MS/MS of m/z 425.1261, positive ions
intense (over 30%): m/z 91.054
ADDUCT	[M+H]+
FORMULA	C23H21ClN2O4
DIAGNOSTIC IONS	91.054 = benzyl/tropylium
GROUPS	amide; aniline nitrogen; benzene ring; piperazine; aryl chloride
SMILES	O=C(c1cc(=O)c(OCc2ccccc2)co1)N1CCN(c2cccc(Cl)c2)CC1
INSTRUMENT	Orbitrap ID-X
COLLISION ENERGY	NCE 30
